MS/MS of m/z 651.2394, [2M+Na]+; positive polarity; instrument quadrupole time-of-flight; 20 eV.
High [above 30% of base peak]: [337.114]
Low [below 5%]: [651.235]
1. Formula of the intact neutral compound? C15H17F3N2O2
2. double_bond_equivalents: 7
